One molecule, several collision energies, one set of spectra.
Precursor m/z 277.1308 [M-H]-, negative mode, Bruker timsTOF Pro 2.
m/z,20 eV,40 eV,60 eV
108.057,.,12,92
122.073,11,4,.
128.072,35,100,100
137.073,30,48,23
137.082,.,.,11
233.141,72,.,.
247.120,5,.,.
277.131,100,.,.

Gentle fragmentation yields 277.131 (C13H17N4O3-) as the main ion, while stronger fragmentation makes 128.072 (C6H10NO2-) the main ion.
Major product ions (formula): 233.141 C12H17N4O-; 137.082 C6H9N4-; 128.072 C6H10NO2-; 122.073 C6H8N3-; 108.057 C5H6N3-
What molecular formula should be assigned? C13H18N4O3
Molecular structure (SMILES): CC1(C(=O)O)CCN(C(=O)Cn2cc(C3CC3)nn2)C1
